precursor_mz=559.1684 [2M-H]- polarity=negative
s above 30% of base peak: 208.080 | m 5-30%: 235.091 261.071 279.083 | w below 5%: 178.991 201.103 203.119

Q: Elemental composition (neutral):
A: C13H16N2O3S
Q: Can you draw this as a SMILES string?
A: O=C(O)C1CC2CCCCC2N1C(=O)c1cscn1
Q: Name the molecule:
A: 1-(1,3-thiazole-4-carbonyl)-octahydro-1H-indole-2-carboxylic acid
Q: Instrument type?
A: Bruker timsTOF Pro 2
Q: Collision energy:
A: 60 eV
Q: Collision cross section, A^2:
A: 225.0
